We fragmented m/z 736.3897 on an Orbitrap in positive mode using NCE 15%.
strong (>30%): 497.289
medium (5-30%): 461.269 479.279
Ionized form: [M+NH4]+
Exact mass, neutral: 718.3564
Which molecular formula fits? C38H54O13
How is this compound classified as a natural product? Terpenoids; Triterpenoids; Cucurbitane triterpenoids
Give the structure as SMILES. C1=C(OC2OC(CO)C(O)C(O)C2O)C(=O)C(C)(C)C2=CCC3C(C)(C(=O)CC4(C)C(C(C)(O)C(=O)C=CC(C)(C)OC(C)=O)C(O)CC34C)C12
Genus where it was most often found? Citrullus
